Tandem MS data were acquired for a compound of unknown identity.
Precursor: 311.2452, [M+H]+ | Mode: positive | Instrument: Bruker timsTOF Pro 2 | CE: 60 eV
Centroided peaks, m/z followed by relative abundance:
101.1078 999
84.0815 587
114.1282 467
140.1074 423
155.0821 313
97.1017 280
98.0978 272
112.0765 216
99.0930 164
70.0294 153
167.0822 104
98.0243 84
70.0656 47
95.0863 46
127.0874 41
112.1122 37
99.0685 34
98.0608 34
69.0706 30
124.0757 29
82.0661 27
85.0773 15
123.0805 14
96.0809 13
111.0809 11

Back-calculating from [M+H]+, 311.2452 - 1.0073 yields a neutral mass of 310.2379 Da.
Considering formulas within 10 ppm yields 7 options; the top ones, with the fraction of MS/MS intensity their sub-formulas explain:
C9H30N10S +1.2 ppm, 57%
C16H30N4O2 +3.4 ppm, 89%
C9H27FN10O +8.3 ppm, 56%
C21H30N2 -9.6 ppm, 56%
Fragment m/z 112.0765 (C6H10NO+) is derivable from C16H30N4O2 only; C9H30N10S lacks the atoms for it.
Consensus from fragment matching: C16H30N4O2 (+3.4 ppm error, RDBE 4).
Product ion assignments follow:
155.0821 C7H11N2O2+, loss of C9H20N2
140.1074 C8H14NO+, loss of C8H17N3O
114.1282 C7H16N+, loss of C9H15N3O2
101.1078 C5H13N2+, loss of C11H18N2O2
84.0815 C5H10N+, loss of C11H21N3O2; tetrahydropyridinium (piperidine type)
What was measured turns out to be CN1CCN(C(=O)CCNC(=O)N2CCCC(C)(C)C2)CC1, i.e. C16H30N4O2.
